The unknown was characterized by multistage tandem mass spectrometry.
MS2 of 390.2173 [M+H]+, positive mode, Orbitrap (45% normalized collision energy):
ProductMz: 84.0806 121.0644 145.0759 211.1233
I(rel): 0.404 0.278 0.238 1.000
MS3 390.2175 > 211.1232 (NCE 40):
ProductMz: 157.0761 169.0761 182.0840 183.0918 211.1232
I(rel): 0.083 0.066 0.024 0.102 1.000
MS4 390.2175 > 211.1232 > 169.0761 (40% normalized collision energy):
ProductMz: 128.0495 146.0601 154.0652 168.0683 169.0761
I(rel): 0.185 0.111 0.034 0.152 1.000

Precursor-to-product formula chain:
C24H28N3O2+ -(C10H13NO2)-> C14H15N2+ -(C3H6)-> C11H9N2+
1. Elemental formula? C24H27N3O2
2. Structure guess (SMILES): COc1ccc(CCC(=O)N(c2nccc3ccccc23)C2CCCNC2)cc1
3. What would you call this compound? R-IMPP
